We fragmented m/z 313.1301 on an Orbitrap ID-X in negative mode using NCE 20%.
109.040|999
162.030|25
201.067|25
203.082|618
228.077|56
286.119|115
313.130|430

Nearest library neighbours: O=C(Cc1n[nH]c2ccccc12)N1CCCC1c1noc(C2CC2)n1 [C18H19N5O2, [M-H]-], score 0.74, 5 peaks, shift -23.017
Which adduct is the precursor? [M-H]-
Determine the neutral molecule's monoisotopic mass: 314.1379
What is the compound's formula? C16H18N4O3
NEUTRAL_LOSSES: CHN (hydrogen cyanide) to 286.119
Any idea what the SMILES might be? Oc1cncc(C(=O)N2CCCCC2c2noc(C3CC3)n2)c1
